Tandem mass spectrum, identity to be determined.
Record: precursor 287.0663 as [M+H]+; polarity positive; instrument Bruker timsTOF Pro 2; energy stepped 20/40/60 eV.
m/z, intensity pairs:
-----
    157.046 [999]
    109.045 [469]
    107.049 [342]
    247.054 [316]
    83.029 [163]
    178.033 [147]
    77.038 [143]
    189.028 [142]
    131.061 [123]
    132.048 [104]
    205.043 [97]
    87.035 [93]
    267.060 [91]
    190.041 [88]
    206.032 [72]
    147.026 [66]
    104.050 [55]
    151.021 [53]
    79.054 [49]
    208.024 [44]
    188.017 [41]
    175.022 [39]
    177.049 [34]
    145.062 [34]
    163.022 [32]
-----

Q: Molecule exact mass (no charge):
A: 286.0588
Q: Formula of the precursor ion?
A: C12H13F2N2O2S+
Q: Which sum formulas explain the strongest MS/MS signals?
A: 157.046 C8H7F2O+; 109.045 C7H6F+; 107.049 C7H7O+
Q: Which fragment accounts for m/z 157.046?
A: C8H7F2O+
Q: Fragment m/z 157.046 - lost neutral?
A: C4H6N2OS
Q: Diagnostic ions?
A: 77.038 = phenyl
Q: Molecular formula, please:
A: C12H12F2N2O2S
Q: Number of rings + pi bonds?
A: 7
Q: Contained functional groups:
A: thioether; benzene ring
Q: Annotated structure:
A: Cc1nnc(CSCc2cccc(OC(F)F)c2)o1
